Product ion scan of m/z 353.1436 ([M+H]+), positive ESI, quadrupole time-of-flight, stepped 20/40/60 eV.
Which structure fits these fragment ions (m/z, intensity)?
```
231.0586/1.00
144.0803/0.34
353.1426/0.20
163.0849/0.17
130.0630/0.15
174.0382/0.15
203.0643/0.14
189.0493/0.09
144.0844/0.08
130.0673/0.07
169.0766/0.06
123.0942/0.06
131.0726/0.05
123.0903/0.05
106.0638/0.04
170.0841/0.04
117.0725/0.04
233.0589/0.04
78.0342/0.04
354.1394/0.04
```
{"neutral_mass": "352.1358", "fragments": "231.0586 C12H11N2OS+, 203.0643 C11H11N2S+, 189.0493 C10H9N2S+, 174.0382 C10H8NS+, 163.0849 C9H11N2O+", "formula": "C19H20N4OS", "rdbe": "12", "name": "2-{[1-(2-methylphenyl)-1H-imidazol-2-yl]sulfanyl}-N-[1-(pyridin-2-yl)ethyl]acetamide", "smiles": "Cc1ccccc1-n1ccnc1SCC(=O)NC(C)c1ccccn1"}
